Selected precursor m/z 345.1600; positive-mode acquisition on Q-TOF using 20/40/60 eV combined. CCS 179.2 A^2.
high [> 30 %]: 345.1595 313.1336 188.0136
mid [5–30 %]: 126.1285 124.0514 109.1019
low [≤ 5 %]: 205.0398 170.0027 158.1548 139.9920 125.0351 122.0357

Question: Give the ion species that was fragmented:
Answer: [M+H]+
Question: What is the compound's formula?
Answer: C14H24N4O4S
Question: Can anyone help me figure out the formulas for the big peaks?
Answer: 313.1336 C13H21N4O3S+; 158.1548 C9H20NO+; 126.1285 C8H16N+; 124.0514 C5H6N3O+; 109.1019 C8H13+
Question: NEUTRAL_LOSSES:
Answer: CH4O (methanol) to 313.1336
Question: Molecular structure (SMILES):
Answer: O(C)CC1(CNC(=O)c2cnn(C)c2S(N)(=O)=O)CCCCC1
Question: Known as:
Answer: N-{[1-(methoxymethyl)cyclohexyl]methyl}-1-methyl-5-sulfamoyl-1H-pyrazole-4-carboxamide
